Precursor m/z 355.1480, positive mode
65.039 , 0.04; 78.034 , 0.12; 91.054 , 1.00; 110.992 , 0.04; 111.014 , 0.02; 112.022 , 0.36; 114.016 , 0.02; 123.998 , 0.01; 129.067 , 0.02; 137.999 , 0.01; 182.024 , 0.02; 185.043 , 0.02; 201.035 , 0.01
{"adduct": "[M+H-H2O]+", "candidate_formulas": "C13H30ClN4O2PS (-0.7 ppm), C20H24N2O3S (+1.4 ppm), C11H25ClN6O6 (-3.0 ppm), C17H25ClF4O2 (+9.0 ppm); 95 CHNOPSFCl formulas within 10 ppm", "formula": "C20H24N2O3S", "precursor_ion": "C20H23N2O2S+", "smiles": "CC(=O)NCc1ccc(C(=O)N(Cc2ccccc2)CC2(CO)CC2)s1", "name": "N-benzyl-5-(acetamidomethyl)-N-{[1-(hydroxymethyl)cyclopropyl]methyl}thiophene-2-carboxamide", "instrument": "Bruker timsTOF Pro 2", "collision_energy": "60 eV", "ccs": "186.8"}
